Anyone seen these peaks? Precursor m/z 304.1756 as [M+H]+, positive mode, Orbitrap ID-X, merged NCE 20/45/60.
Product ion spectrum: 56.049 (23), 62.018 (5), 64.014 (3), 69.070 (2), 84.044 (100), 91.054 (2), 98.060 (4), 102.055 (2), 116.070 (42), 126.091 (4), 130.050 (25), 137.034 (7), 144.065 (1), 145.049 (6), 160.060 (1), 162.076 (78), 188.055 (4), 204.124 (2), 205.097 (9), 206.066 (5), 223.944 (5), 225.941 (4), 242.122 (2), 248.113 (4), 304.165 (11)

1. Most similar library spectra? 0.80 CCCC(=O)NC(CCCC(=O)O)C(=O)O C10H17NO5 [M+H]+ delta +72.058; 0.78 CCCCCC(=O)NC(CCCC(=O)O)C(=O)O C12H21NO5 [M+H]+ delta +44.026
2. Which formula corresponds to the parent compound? C14H25NO6
3. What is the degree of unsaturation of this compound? 3
4. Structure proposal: COC(=O)CCC(NC(=O)OC(C)C)C(=O)OC(C)(C)C
